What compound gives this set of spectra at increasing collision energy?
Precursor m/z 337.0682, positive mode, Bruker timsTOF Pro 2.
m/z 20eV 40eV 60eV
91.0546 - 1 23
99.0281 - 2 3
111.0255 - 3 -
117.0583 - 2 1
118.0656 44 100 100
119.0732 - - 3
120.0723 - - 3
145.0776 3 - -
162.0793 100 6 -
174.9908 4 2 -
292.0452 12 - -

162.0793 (C9H10N2O+) dominates at low energy and 118.0656 (C8H8N+) at high energy.
1. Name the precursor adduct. [M+H]+
2. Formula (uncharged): C15H16N2O3S2
3. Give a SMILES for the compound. CCc1ccc(S(=O)(=O)N2CC(C(N)=O)c3ccccc32)s1
4. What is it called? 1-[(5-ethylthiophen-2-yl)sulfonyl]-2,3-dihydro-1H-indole-3-carboxamide
